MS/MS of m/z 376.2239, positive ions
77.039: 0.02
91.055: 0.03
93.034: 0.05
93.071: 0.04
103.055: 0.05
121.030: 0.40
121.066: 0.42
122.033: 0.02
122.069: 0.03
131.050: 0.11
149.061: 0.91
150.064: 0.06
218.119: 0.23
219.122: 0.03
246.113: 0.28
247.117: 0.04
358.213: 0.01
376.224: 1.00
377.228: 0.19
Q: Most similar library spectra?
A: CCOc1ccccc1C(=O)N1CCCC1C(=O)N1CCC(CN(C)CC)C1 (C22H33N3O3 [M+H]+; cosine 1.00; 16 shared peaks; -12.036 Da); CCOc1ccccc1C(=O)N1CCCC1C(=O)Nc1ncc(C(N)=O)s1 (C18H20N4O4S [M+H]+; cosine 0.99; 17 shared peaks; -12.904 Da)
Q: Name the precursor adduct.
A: [M+H]+
Q: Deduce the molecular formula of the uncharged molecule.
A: C20H29N3O4
Q: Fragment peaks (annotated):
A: 246.113 C14H16NO3+, 218.119 C13H16NO2+, 149.061 C9H9O2+, 121.066 C8H9O+, 121.030 C7H5O2+
Q: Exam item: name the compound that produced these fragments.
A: 1-(2-ethoxybenzoyl)-N-[(4-methylmorpholin-2-yl)methyl]pyrrolidine-2-carboxamide
Q: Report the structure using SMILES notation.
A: CCOc1ccccc1C(=O)N1CCCC1C(=O)NCC1CN(C)CCO1
Q: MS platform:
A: Bruker timsTOF Pro 2
Q: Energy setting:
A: 20/40/60 eV combined
Q: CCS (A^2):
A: 183.0
